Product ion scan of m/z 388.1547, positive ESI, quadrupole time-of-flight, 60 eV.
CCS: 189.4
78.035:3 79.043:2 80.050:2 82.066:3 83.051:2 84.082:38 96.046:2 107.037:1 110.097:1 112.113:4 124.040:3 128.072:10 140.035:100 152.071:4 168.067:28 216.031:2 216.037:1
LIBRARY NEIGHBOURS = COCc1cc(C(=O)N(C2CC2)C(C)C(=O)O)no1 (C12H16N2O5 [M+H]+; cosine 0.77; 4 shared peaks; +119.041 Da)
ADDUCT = [M+H]+
FORMULA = C16H25N3O6S
GROUPS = ester; sulfonamide; carbamate; piperidine
SMILES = CCOC(=O)c1cc(S(=O)(=O)NC2CCN(C(=O)OCC)CC2)cn1C
NAME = ethyl 4-[5-(ethoxycarbonyl)-1-methyl-1H-pyrrole-3-sulfonamido]piperidine-1-carboxylate
